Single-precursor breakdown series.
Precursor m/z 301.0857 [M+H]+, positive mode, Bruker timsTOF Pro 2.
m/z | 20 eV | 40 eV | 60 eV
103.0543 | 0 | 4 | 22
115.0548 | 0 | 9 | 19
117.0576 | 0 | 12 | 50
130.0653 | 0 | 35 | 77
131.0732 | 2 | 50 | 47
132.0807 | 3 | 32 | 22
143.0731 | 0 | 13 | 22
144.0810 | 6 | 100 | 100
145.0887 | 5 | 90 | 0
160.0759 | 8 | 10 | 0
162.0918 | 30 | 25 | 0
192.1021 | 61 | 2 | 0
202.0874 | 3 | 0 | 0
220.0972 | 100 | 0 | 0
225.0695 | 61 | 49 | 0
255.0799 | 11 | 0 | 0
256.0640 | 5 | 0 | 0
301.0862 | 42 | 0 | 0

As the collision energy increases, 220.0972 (C12H14NO3+) gives way to 144.0810 (C10H10N+) as the dominant ion.
1. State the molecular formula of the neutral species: C12H16N2O5S
2. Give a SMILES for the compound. C(OCCN1CCc2ccc(S(N)(=O)=O)cc21)C(=O)O
3. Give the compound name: 2-[2-(6-sulfamoyl-2,3-dihydro-1H-indol-1-yl)ethoxy]acetic acid
